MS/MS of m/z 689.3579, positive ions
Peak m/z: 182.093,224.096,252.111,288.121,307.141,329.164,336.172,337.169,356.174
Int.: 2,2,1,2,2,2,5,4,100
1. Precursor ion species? [2M+Na]+
2. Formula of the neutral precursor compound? C18H24FN3O2
3. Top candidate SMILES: C(N)(=O)C1CC(F)CN1CC(=O)N(Cc1ccc(C)cc1)C1CC1
4. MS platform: Bruker timsTOF Pro 2
5. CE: 60 eV
6. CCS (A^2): 258.2
